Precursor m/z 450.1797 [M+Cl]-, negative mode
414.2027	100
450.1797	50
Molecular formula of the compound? C22H29N3O5. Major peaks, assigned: 414.2027 C22H28N3O5-. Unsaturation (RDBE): 10. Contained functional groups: ester; amide; methoxy; piperidine; furan. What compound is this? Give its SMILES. c1(C)c(C(=O)N2CCC(CC(=O)NCc3ccc(C)o3)CC2)[nH]c(C)c1C(=O)OC. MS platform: Orbitrap ID-X. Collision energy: 15% (normalized).
